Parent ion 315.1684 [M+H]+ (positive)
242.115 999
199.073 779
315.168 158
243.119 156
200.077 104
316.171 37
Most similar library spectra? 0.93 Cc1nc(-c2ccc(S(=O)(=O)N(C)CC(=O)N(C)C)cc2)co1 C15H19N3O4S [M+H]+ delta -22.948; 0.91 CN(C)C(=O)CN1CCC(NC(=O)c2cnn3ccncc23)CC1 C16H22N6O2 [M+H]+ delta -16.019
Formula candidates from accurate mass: C11H27FN4OS2 (+0.3 ppm), C16H21F3N2O (+1.7 ppm), C8H20F2N8O3 (-4.8 ppm); 33 CHNOPSFCl formulas within 10 ppm
What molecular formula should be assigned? C16H21F3N2O
What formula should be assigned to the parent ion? C16H22F3N2O+
Fragmentation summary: 242.115 C13H15F3N+; 199.073 C11H10F3+
Loss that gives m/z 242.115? C3H7NO
Compound: 2-({cyclopropyl[3-(trifluoromethyl)phenyl]methyl}amino)-N,N-dimethylpropanamide
SMILES: CC(NC(c1cccc(C(F)(F)F)c1)C1CC1)C(=O)N(C)C
Instrument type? Bruker timsTOF Pro 2
CE: 20 eV
CCS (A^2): 169.6
